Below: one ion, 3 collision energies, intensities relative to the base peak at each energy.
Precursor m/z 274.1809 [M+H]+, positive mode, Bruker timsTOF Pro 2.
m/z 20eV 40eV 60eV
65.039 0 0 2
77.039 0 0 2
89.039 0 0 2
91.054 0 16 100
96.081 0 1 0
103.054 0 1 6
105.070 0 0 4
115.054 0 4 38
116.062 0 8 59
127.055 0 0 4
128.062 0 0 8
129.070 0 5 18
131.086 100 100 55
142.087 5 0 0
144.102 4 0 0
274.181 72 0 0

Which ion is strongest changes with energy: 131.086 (C10H11+) at the low end, 91.054 (C7H7+) at the high end.
{"formula": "C17H23NO2", "smiles": "CC1(C(=O)O)CCN(Cc2ccc3c(c2)CCC3)CC1"}
